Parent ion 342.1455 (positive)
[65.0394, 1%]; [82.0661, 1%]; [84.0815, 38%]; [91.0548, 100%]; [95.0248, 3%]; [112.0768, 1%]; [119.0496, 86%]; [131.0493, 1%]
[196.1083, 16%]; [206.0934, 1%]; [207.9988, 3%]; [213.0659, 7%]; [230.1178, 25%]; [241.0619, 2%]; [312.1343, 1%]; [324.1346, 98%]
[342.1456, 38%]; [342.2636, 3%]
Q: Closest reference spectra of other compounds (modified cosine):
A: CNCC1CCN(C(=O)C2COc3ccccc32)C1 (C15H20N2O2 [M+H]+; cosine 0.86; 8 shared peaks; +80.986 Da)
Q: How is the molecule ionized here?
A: [M+H]+
Q: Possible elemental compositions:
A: C10H21ClFN7O3 (+1.1 ppm), C18H19N3O4 (+2.0 ppm), C9H24N7O3PS (-4.9 ppm), C17H22F2NO2P (+7.6 ppm); 55 CHNOPSFCl formulas within 10 ppm
Q: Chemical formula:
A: C18H19N3O4
Q: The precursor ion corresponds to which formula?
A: C18H20N3O4+
Q: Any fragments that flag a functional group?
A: 91.0548 = benzyl/tropylium; 84.0815 = tetrahydropyridinium (piperidine type)
Q: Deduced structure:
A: O=C(O)c1cnn(C2CCN(C(=O)C3COc4ccccc43)CC2)c1
Q: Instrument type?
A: Bruker timsTOF Pro 2
Q: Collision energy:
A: 20/40/60 eV combined
Q: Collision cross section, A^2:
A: 183.2
